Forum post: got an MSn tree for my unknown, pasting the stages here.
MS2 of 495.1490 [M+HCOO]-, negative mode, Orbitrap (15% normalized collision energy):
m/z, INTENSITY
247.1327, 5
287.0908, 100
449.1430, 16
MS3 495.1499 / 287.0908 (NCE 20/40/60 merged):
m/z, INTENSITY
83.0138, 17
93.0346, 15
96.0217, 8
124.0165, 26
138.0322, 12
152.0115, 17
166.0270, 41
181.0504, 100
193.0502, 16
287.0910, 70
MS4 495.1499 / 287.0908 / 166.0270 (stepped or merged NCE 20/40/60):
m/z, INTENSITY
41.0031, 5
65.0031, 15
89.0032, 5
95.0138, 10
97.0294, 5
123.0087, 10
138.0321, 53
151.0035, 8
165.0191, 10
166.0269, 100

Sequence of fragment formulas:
C23H27O12-, minus C7H12O7 gives C16H15O5-, minus C8H9O gives C8H6O4-
1. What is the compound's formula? C22H26O10
2. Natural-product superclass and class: Shikimates and Phenylpropanoids / Flavonoids / Chalcones
3. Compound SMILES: COc1ccc(CCC(=O)c2c(O)cc(O)cc2OC2OC(CO)C(O)C(O)C2O)cc1
4. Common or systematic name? 4-Methoxyphlorizin
5. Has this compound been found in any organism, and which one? Iryanthera sagotiana
